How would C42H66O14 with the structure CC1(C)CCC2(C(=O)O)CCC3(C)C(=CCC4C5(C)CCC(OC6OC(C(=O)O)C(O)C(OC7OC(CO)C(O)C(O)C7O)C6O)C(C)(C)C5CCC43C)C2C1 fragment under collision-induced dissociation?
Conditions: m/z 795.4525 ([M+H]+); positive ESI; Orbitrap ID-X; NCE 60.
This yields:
major, 30-100% | 61.028 [C2H5O2+] 85.028 [C4H5O2+] 91.039 [C3H7O3+] 93.070 [C7H9+] 95.013 [C5H3O2+] 95.085 [C7H11+] 107.085 [C8H11+] 109.101 [C8H13+] 121.101 [C9H13+] 135.117 [C10H15+] 141.018 [C6H5O4+] 201.164 [C15H21+]
